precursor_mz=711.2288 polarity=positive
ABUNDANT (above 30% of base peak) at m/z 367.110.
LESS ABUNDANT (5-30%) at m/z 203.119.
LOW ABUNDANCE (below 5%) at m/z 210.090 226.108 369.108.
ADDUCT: [2M+Na]+
NEUTRAL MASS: 344.1195
FORMULA: C18H20N2O3S
SMILES: C(=O)(c1ccccc1CS(=O)(=O)c1ccccc1)N1CCC(N)C1
INSTRUMENT: Bruker timsTOF Pro 2
COLLISION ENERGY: 20/40/60 eV combined
CCS: 257.9
